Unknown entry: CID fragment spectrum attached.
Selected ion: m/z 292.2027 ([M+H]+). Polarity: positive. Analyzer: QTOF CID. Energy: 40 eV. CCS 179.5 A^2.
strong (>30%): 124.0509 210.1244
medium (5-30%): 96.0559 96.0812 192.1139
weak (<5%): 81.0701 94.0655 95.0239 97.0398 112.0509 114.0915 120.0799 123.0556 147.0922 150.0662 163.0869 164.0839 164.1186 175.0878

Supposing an [M+H]+ ion, M works out to 292.2027 - 1.0073 = 291.1954 Da.
We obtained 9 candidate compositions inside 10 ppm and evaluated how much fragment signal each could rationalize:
C9H25N9S +0.2 ppm, 96%
C16H25N3O2 +2.6 ppm, 100%
C14H30NO3P -3.1 ppm, 99%
Fragment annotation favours C16H25N3O2, with a +2.6 ppm error and RDBE of 6.
Main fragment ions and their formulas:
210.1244 C10H16N3O2+, loss of C6H10
192.1139 C10H14N3O+, loss of C6H12O
124.0509 C5H6N3O+, loss of C11H20O
96.0812 C6H10N+, loss of C10H16N2O2
96.0559 C4H6N3+, loss of C12H20O2
Final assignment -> 1-[6-(cyclopentylmethoxy)pyrazin-2-yl]-4-methylpiperidin-4-ol, C16H25N3O2, n1c(OCC2CCCC2)cncc1N1CCC(C)(O)CC1
